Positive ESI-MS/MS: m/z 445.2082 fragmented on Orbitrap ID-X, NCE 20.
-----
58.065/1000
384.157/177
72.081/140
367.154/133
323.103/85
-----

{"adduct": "[M+H]+", "candidate_formulas": "C22H28N4O6 (+0.1 ppm), C17H35Cl2FN6S (+1.0 ppm), C22H36O5S2 (+1.1 ppm), C16H37N4O4PS2 (+3.5 ppm), C12H29FN10O5S (-4.0 ppm); 74 CHNOPSFCl formulas within 5 ppm", "formula": "C22H28N4O6", "class": "Anthraquinones", "name": "Banoxantrone", "smiles": "C[N+](C)([O-])CCNc1ccc(NCC[N+](C)(C)[O-])c2c1C(=O)c1c(O)ccc(O)c1C2=O"}
